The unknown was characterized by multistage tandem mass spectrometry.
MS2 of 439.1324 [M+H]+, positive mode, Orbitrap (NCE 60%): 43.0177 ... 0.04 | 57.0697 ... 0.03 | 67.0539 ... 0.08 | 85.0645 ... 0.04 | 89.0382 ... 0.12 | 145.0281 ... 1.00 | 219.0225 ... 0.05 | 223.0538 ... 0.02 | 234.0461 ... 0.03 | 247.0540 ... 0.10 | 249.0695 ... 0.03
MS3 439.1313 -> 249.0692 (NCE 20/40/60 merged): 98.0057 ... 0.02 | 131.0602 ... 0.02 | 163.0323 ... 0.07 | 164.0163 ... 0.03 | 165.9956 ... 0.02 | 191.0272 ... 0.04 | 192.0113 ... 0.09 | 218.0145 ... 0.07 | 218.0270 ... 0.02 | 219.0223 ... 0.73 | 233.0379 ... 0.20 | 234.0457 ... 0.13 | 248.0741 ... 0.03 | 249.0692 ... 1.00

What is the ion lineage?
C23H23N2O5S+ -(C11H10O3)-> C12H13N2O2S+
Which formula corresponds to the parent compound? C23H22N2O5S. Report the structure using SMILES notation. COc1ccc(OC)c2sc(N(CC3CCCO3)C(=O)c3cc4ccccc4o3)nc12.
